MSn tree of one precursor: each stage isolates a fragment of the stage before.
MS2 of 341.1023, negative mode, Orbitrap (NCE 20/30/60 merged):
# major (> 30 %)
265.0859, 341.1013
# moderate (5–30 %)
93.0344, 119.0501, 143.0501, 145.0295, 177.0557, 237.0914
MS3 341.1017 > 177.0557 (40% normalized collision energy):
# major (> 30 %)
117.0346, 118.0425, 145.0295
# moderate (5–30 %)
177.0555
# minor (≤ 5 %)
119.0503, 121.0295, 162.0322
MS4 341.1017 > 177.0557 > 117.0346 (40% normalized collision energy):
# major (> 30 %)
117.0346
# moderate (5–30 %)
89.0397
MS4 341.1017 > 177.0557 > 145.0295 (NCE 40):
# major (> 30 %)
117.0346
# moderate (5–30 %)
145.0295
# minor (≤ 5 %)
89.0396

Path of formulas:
C19H17O6- -(C9H8O3)-> C10H9O3- -(C2H4O2)-> C8H5O-
C19H17O6- -(C9H8O3)-> C10H9O3- -(CH4O)-> C9H5O2-
adduct	[M-H]-
formula	C19H18O6
smiles	COC(=O)C1C(c2ccc(O)cc2)C(C(=O)O)C1c1ccc(O)cc1
